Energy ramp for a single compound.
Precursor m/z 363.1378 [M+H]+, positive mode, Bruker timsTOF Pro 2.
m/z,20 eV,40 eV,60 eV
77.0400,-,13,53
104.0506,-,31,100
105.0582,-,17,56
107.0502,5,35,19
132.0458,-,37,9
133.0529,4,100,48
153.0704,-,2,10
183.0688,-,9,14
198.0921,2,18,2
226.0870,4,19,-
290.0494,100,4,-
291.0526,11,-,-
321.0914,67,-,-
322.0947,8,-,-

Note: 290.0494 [C14H12NO4S+] is the top peak at low CE, replaced by 104.0506 [C7H6N+] once the energy is high.
Which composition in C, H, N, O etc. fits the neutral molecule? C18H22N2O4S
Annotated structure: CC(C)N(C)S(=O)(=O)c1ccc(NC(=O)COc2ccccc2)cc1
Name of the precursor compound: N-{4-[methyl(propan-2-yl)sulfamoyl]phenyl}-2-phenoxyacetamide
